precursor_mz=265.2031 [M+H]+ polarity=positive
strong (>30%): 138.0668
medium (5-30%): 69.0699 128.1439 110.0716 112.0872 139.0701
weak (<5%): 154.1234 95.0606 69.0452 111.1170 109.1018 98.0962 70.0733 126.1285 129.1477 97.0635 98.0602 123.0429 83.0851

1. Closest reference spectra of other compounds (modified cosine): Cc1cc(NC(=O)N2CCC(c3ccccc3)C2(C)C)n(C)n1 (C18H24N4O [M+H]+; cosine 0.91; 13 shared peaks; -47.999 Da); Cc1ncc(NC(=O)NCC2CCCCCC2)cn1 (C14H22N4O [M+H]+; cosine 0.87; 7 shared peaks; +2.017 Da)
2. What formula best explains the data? C14H24N4O
3. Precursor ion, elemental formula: C14H25N4O+
4. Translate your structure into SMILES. Cc1cc(NC(=O)N2CCCCC2C(C)C)nn1C
5. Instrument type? Bruker timsTOF Pro 2
6. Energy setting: 40 eV
7. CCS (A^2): 166.1
